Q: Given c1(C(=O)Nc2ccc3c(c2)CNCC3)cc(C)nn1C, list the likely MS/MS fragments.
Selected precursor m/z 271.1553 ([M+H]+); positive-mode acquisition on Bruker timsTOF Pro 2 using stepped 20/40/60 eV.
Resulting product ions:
91.054 (3), 97.076 (20), 117.057 (4), 118.064 (2), 121.065 (3), 123.056 (100), 128.050 (3), 146.060 (5), 147.092 (4), 242.129 (40), 271.156 (99)
Ion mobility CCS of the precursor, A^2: 180.6
